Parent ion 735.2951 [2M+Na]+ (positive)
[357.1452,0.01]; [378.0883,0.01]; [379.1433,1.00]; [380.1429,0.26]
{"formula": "C15H24N4O4S", "precursor_ion": "C30H48N8NaO8S2+", "instrument": "Bruker timsTOF Pro 2", "collision_energy": "20 eV", "ccs": "255.8"}
